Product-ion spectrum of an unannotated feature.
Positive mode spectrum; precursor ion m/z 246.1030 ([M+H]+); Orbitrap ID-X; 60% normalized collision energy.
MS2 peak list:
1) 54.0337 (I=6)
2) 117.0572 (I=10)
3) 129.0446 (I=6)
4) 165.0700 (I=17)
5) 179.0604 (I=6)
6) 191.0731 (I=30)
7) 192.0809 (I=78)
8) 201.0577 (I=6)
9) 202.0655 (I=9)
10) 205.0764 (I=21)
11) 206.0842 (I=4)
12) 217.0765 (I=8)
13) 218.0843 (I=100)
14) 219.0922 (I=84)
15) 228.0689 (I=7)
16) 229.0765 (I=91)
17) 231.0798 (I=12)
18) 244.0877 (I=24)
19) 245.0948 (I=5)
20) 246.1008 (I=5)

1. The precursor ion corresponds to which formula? C16H12N3+
2. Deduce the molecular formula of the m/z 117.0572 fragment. C8H7N+
3. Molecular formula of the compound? C16H11N3
4. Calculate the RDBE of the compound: 13
5. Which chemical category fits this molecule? Organoheterocyclic compounds > Indoles and derivatives > Indoles
6. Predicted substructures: nitrile; benzene ring; pyridine; indole
7. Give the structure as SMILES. N#CC(=Cc1cccnc1)c1c[nH]c2ccccc12
8. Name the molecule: Paprotrain
